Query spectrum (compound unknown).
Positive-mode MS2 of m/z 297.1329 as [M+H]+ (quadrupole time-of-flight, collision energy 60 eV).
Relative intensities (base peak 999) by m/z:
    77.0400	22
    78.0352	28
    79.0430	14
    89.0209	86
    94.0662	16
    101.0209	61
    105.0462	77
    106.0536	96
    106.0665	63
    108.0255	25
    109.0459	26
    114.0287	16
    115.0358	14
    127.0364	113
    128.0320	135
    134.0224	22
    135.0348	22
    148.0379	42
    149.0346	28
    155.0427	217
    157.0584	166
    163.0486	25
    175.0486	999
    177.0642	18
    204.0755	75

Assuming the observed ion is [M+H]+, M is 297.1329 - 1.0073 = 296.1256 Da.
The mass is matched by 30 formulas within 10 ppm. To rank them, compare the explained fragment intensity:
C14H15F3N4 +2.5 ppm, 99%
C9H13FN10O -0.5 ppm, 95%
C8H17FN6O5 +4.0 ppm, 90%
Fragment-based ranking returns C14H15F3N4; error = +2.5 ppm, RDBE = 8.
Fragment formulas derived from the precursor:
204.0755 C8H9F3N3+, loss of C6H7N
175.0486 C7H6F3N2+, loss of C7H10N2
157.0584 C7H7F2N2+, loss of C7H9FN2
155.0427 C7H5F2N2+, loss of C7H11FN2
148.0379 C6H5F3N+, loss of C8H11N3
128.0320 C6H4F2N+, loss of C8H12FN3
106.0665 C7H8N+, loss of C7H8F3N3
106.0536 C6H6N2+, loss of C8H10F3N2
105.0462 C6H5N2+, loss of C8H11F3N2
Substructure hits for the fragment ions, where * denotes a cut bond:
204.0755 *CN1CCc2[nH]nc(C(F)(F)F)c2C1
175.0486 *CCc1[nH]nc(C(F)(F)F)c1C*
106.0665 *CCc1ccccn1
Structure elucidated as FC(F)(F)c1n[nH]c2c1CN(CCc1ccccn1)CC2; its formula is C14H15F3N4.
